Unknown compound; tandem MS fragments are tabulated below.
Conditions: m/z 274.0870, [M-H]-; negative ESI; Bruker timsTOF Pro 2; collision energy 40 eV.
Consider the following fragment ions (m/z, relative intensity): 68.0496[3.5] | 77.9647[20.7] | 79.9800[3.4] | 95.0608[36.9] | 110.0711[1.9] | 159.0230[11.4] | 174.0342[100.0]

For [M-H]- the neutral molecule weighs 274.0870 + 1.0073 = 275.0943.
10 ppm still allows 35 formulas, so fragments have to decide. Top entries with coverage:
C8H11F2N7O2 +0.2 ppm, 86%
C10H17N3O4S +1.1 ppm, 100%
C11H10FN7O +4.3 ppm, 86%
C14H9N7 +8.5 ppm, 86%
C8H16F3N3O2S +10.0 ppm, 100%
Tied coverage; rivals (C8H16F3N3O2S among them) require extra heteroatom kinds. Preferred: C10H17N3O4S, +1.1 ppm, RDBE 4.
Fragment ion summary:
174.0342 C5H8N3O2S-, loss of C5H8O2
159.0230 C5H7N2O2S-, loss of C5H9NO2
95.0608 C5H7N2-, loss of C5H9NO4S
77.9647 NO2S-, loss of C10H16N2O2
68.0496 C4H6N-, loss of C6H10N2O4S
In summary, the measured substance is Cc1cnn(C)c1S(=O)(=O)NC(C(=O)O)C(C)C, of composition C10H17N3O4S.
